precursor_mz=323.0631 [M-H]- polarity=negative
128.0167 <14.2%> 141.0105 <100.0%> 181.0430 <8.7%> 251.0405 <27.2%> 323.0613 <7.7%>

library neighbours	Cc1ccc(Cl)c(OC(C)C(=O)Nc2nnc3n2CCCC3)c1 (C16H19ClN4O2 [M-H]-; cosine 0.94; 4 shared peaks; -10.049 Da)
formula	C15H17ClN2O2S
precursor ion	C15H16ClN2O2S-
smiles	Cc1cc(Cl)ccc1OC(C)C(=O)Nc1nc(C)c(C)s1
name	2-(4-chloro-2-methylphenoxy)-N-(4,5-dimethyl-1,3-thiazol-2-yl)propanamide
instrument	Orbitrap ID-X
collision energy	NCE 30
